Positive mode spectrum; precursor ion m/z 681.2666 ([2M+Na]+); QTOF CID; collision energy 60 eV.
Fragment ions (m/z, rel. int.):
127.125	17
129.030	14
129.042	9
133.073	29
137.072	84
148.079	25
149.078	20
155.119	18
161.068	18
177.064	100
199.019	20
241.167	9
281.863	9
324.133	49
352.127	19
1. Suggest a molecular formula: C17H19N3O4
2. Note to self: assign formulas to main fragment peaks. 324.133 C16H19N3NaO3+; 137.072 C7H9N2O+; 133.073 C6H10N2Na+
3. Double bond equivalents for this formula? 10
4. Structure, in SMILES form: Cc1nn(C)c(C)c1C(=O)N1CCOc2ccccc2C1C(=O)O
5. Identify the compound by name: 4-(1,3,5-trimethyl-1H-pyrazole-4-carbonyl)-2,3,4,5-tetrahydro-1,4-benzoxazepine-5-carboxylic acid
